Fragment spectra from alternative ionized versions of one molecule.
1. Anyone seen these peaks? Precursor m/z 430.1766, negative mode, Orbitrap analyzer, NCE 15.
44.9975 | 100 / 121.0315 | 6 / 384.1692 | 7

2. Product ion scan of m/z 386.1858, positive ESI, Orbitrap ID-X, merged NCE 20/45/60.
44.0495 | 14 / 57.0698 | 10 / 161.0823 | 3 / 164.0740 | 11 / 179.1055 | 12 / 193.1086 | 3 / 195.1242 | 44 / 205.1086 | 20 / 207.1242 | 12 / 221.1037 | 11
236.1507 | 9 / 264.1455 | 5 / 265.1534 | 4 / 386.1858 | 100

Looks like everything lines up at 385.1784 from 430.1766 as [M+HCOO]-; 385.1785 from 386.1858 as [M+H]+ neutral.
1. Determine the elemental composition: C16H27N5O4S
2. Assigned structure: CCCCS(=O)(=O)N(C)CC(=O)NCc1nccc(N2CCOCC2)n1
